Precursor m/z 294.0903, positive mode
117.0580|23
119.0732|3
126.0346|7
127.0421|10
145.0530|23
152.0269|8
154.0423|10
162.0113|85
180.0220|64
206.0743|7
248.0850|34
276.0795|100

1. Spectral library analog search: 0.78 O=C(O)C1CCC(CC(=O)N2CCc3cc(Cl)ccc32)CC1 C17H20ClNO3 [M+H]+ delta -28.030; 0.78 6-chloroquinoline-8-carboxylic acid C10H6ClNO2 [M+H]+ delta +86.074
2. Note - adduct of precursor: [M+H]+
3. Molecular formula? C15H16ClNO3
4. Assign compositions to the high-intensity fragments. 276.0795 C15H15ClNO2+, 180.0220 C9H7ClNO+, 162.0113 C9H5ClN+
5. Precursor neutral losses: H2O (water) to 276.0795
6. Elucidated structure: O=C(CC1(C(=O)O)CCC1)N1CCc2ccc(Cl)cc21
7. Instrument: Bruker timsTOF Pro 2
8. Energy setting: stepped 20/40/60 eV
